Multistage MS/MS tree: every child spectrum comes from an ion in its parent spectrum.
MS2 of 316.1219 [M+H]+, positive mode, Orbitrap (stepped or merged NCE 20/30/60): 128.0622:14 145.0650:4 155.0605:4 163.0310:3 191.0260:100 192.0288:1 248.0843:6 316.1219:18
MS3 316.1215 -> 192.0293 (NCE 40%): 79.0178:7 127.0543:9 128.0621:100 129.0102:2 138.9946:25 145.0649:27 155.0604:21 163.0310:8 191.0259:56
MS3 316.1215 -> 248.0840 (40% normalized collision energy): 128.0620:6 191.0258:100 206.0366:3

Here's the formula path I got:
C17H19ClN3O+ -(C3H4N2)-> C14H15ClNO+
FORMULA: C17H18ClN3O
CLASS: Benzene and substituted derivatives / Halobenzenes
SMILES: Clc1cccc(-c2ccc(CNCCCn3ccnc3)o2)c1
NAME: N-{[5-(3-chlorophenyl)-2-furyl]methyl}-N-[3-(1H-imidazol-1-yl)propyl]amine
